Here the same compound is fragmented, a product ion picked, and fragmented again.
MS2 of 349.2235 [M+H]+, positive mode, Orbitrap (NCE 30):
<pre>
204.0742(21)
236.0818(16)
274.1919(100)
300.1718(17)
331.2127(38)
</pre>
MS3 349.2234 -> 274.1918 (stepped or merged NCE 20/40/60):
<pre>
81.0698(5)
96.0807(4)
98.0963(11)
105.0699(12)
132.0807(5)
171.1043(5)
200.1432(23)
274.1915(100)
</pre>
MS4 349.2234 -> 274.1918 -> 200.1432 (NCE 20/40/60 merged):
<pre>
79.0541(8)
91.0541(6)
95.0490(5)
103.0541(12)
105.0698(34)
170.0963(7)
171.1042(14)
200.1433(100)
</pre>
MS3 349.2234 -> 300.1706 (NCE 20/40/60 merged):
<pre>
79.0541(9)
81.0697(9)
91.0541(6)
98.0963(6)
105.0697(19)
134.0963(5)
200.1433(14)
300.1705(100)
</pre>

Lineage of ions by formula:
C18H29N4O3+ -(C2H5NO2)-> C16H24N3O+ -(C2H6N2O)-> C14H18N+
C18H29N4O3+ -(CH7NO)-> C17H22N3O2+
- What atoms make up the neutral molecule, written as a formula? C18H28N4O3
- Report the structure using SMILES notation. CNC(=O)NCC(=O)NCC1CCN(CC(O)c2ccccc2)CC1
